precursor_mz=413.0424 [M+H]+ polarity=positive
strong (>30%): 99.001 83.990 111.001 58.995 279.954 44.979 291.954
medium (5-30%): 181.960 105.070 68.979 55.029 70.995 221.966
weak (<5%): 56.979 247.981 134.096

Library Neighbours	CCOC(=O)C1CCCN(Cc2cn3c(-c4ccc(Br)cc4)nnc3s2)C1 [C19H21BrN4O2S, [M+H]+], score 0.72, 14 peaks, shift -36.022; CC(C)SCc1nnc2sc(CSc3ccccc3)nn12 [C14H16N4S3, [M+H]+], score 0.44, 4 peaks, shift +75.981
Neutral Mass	412.0357
Formula	C19H17BrN4S
Precursor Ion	C19H18BrN4S+
Fragments	291.954 C11H7BrN3S+, 279.954 C10H7BrN3S+, 105.070 C8H9+
Smiles	Brc1ccc(-c2nnc3sc(CNCCc4ccccc4)cn23)cc1
Instrument	Orbitrap ID-X
Collision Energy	NCE 60%
